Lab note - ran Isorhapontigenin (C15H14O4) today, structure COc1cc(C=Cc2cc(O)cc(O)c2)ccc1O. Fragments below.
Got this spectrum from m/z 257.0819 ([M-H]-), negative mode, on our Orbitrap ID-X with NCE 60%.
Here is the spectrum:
41.0029/15
141.0704/9
143.0499/9
169.0654/13
171.0448/26
173.0601/15
185.0601/66
195.0445/17
196.0522/29
197.0601/81
199.0393/85
212.0471/18
213.0549/100
224.0464/12
240.0417/11
241.0496/92
